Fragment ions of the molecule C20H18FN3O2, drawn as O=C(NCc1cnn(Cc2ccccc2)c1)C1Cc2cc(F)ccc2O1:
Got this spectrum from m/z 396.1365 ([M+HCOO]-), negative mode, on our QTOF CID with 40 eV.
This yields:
(94.0419, 5)
(94.0540, 6) C5H6N2-
(134.0447, 5)
(135.0246, 16)
(137.0402, 96)
(143.0130, 6) C9H3O2-
(162.0361, 23) C9H5FNO-
(165.0336, 20)
(180.0472, 13) C9H7FNO2-
(184.0862, 5) C11H10N3-
(184.1052, 7)
(223.0549, 6)
(252.0820, 5)
(308.1225, 5) C18H15FN3O-
(312.1112, 5) C20H14N3O-
(350.1315, 100) C20H17FN3O2-
